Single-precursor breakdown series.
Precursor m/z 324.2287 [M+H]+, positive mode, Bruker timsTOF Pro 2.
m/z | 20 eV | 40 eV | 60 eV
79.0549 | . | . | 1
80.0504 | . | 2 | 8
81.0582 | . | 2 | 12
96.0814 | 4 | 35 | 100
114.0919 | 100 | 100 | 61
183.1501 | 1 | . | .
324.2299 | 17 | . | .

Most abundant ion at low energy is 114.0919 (C6H12NO+); at high energy it is 96.0814 (C6H10N+).
1. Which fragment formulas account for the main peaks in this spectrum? 114.0919 C6H12NO+; 96.0814 C6H10N+; 81.0582 C5H7N+
2. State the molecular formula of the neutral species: C17H29N3O3
3. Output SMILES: CN1CC(O)CC1(C)C(=O)N1CCCC(C(=O)NCC2CC2)C1
